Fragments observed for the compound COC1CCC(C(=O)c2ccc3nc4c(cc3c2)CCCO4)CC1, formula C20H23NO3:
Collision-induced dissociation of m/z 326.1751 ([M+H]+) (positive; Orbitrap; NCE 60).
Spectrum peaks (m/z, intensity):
strong (>30%): 81.070 157.052 185.048 186.055
medium (5-30%): 158.060 212.071 298.144 326.176
